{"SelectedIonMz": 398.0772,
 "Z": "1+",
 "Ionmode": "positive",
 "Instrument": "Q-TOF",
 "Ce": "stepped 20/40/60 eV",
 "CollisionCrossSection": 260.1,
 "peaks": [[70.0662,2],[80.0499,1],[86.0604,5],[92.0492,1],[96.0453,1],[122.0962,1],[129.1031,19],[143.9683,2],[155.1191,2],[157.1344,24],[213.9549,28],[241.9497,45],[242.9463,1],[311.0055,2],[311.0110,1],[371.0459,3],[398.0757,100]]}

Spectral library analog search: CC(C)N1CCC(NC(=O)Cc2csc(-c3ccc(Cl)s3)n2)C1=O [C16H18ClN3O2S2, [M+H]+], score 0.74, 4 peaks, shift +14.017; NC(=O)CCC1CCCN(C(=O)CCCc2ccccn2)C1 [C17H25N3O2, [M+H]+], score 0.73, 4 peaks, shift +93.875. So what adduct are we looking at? [M+H]+. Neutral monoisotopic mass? 397.0685. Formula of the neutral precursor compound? C17H20ClN3O2S2. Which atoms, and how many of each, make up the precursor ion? C17H21ClN3O2S2+. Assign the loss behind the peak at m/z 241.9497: C8H16N2O. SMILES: N1(C2CCN(C(=O)Cc3csc(-c4ccc(Cl)s4)n3)C2)CCC(O)C1.
